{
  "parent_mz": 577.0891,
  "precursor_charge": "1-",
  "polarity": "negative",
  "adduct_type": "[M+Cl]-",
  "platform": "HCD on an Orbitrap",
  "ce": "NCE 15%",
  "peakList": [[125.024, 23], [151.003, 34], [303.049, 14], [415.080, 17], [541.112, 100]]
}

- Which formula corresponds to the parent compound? C30H22O10
- Biosynthetic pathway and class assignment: Shikimates and Phenylpropanoids / Flavonoids / Flavanones
- SMILES: O=C1CC(c2ccc(O)cc2)Oc2c1c(O)cc(O)c2C1C(=O)c2c(O)cc(O)cc2OC1c1ccc(O)cc1
- Source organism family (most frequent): Clusiaceae
